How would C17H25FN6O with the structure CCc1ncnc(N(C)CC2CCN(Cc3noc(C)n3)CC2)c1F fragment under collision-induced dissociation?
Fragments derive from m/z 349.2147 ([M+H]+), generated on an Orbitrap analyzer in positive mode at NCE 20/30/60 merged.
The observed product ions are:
69.0695 (26)
81.0694 (24)
82.0647 (56)
95.0725 (26)
108.0804 (31)
110.0960 (359)
153.1019 (33)
194.1284 (999)
265.1822 (126)
349.2150 (152)
